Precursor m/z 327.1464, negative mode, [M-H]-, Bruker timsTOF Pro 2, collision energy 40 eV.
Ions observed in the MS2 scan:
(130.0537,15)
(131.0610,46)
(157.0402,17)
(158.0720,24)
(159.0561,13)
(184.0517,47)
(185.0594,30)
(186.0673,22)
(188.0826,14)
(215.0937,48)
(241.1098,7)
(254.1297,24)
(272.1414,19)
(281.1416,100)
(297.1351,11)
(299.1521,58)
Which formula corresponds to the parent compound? C17H20N4O3. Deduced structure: O=C(CN1CCCCC(O)C1=O)Nc1cnn(-c2ccccc2)c1.
